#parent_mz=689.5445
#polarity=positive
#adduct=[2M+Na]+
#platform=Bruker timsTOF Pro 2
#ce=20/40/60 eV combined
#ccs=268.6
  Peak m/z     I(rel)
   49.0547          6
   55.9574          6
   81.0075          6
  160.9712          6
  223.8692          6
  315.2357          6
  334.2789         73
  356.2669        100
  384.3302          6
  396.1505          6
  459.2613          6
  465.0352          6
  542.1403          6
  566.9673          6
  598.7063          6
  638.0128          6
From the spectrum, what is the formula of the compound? C20H35N3O
Which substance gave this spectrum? 2-cyclohexyl-N-[1-(2-methylprop-2-en-1-yl)piperidin-4-yl]pyrrolidine-1-carboxamide
Proposed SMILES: C=C(C)CN1CCC(NC(=O)N2CCCC2C2CCCCC2)CC1
